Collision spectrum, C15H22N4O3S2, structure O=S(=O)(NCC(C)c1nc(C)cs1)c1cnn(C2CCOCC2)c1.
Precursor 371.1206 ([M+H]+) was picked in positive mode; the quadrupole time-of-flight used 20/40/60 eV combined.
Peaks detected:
(126.038,25) C6H8NS+
(127.046,32) C6H9NS+
(128.052,20) C6H10NS+
(130.992,18) C3H3N2O2S+
(140.054,27) C7H10NS+
(215.049,17) C8H11N2O3S+
(219.027,76)
(371.122,100) C15H23N4O3S2+
Collision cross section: 189.5
